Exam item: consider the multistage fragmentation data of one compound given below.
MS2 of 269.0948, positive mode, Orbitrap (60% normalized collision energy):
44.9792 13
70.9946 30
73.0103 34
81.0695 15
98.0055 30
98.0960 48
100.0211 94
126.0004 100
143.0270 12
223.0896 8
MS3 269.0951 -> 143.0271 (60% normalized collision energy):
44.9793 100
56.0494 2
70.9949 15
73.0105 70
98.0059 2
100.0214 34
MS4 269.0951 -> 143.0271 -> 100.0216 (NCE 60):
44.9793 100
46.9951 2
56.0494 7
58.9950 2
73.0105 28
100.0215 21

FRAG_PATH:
C12H17N2O3S+ -(C7H10O2)-> C5H7N2OS+ -(CHNO)-> C4H6NS+
Which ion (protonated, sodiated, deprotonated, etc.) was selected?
[M+H]+
Give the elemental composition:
C12H16N2O3S
Compound:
1-(4-methyl-1,3-thiazole-5-amido)cyclohexane-1-carboxylic acid
What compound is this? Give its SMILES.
Cc1ncsc1C(=O)NC1(C(=O)O)CCCCC1
